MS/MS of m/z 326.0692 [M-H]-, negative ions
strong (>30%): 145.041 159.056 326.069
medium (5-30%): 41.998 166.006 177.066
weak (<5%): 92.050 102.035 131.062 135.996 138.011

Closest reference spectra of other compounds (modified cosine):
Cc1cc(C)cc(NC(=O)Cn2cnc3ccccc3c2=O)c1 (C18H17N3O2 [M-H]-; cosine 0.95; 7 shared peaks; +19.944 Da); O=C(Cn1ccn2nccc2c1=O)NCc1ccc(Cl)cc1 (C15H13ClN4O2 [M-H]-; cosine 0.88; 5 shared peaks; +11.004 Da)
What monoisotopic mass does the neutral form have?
327.0775
Formulas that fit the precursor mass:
C16H14N3O3P (-2.5 ppm), C9H15ClF5N3O2 (-2.5 ppm), C17H14ClN3O2 (-3.0 ppm), C10H18F5NOS2 (+4.5 ppm); 36 CHNOPSFCl formulas within 5 ppm
Identify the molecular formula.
C17H14ClN3O2
Which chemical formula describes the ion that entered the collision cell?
C17H13ClN3O2-
Annotate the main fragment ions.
166.006 C8H5ClNO-; 159.056 C9H7N2O-; 145.041 C8H5N2O-
SMILES:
O=C(Cn1cnc2ccccc2c1=O)NCc1ccc(Cl)cc1
Instrument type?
Orbitrap ID-X
Energy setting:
merged NCE 20/30/60
